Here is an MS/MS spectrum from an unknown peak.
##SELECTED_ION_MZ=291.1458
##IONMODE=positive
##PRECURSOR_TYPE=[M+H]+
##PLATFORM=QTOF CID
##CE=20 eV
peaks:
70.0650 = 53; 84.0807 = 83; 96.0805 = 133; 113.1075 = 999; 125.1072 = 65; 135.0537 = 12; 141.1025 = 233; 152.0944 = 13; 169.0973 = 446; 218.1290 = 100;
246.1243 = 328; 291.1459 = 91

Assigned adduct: [M+H]+. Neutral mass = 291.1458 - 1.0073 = 290.1385 Da.
How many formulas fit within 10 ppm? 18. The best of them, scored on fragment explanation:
C11H19FN4O4 -1.8 ppm, 77%
C14H18N4O3 +2.2 ppm, 94%
C8H19N8O2P +5.7 ppm, 81%
Most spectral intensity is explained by C14H18N4O3; it sits at +2.2 ppm with RDBE 8.
My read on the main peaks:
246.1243 C13H16N3O2+, loss of formamide (or NH3 + CO) (CH3NO)
218.1290 C12H16N3O+, loss of C2H3NO2
141.1025 C7H13N2O+, loss of C7H6N2O2
125.1072 C7H13N2+, loss of C7H6N2O3
113.1075 C6H13N2+, loss of C8H6N2O3
96.0805 C6H10N+, loss of C8H9N3O3
84.0807 C5H10N+, loss of C9H9N3O3
70.0650 C4H8N+, loss of C10H11N3O3
For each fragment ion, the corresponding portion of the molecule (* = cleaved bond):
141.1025 *CN1CCCCC(N)C1=O
84.0807 *CCCCC(*)N
70.0650 *CCCC(*)N
Conclusion: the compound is Cc1ccc(-c2noc(CN3CCCCC(N)C3=O)n2)o1, formula C14H18N4O3.
